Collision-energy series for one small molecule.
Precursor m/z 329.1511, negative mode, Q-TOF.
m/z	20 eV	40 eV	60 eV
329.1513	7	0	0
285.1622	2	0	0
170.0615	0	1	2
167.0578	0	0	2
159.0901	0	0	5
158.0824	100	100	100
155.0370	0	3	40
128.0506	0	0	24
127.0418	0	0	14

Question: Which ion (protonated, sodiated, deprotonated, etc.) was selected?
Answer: [M-H]-
Question: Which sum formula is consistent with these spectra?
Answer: C18H22N2O4
Question: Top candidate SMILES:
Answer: Cn1cc(CC(=O)N(CC(=O)O)C2CCOCC2)c2ccccc21
Question: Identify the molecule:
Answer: 2-[2-(1-methyl-1H-indol-3-yl)-N-(oxan-4-yl)acetamido]acetic acid
